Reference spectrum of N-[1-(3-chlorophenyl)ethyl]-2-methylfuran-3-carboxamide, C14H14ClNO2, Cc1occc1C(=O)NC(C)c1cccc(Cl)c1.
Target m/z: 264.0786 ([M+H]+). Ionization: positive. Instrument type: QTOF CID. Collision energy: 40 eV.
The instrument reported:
strong (>30%): 103.0546 109.0288 139.0315
medium (5-30%): 77.0388 83.0495 126.0553
weak (<5%): 102.0462
CCS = 159.4
